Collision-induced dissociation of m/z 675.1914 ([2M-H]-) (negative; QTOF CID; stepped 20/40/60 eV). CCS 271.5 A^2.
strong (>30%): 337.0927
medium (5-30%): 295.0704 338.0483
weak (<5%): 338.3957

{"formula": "C15H13F3N4O2", "precursor_ion": "C30H25F6N8O4-", "groups": "amide; benzene ring; pyrrolidine; pyrimidine; aryl fluoride", "smiles": "Nc1nc(O)cc(C2CCN(C(=O)c3cc(F)c(F)cc3F)C2)n1"}
